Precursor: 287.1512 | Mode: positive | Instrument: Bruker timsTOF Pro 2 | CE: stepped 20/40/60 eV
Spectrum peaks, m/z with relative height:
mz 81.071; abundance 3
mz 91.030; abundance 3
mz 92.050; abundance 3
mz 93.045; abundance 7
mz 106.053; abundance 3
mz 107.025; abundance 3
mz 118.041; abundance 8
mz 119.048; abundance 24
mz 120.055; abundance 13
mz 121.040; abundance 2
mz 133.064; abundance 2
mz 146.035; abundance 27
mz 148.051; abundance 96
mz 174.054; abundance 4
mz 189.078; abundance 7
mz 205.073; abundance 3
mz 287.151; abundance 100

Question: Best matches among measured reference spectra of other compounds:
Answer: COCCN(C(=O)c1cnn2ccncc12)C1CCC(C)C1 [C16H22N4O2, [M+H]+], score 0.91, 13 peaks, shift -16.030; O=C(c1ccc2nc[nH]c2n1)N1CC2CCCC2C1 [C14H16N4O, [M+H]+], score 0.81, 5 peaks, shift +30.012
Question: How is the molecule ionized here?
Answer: [M+H]+
Question: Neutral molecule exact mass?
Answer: 286.1430
Question: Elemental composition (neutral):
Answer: C15H18N4O2
Question: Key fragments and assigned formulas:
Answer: 205.073 C9H9N4O2+; 189.078 C9H9N4O+; 148.051 C7H6N3O+; 146.035 C7H4N3O+; 120.055 C6H6N3+; 119.048 C8H7O+; 118.041 C6H4N3+; 81.071 C6H9+
Question: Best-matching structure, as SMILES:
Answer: O=C(c1cnn2ccncc12)N1CCOCC12CCCC2
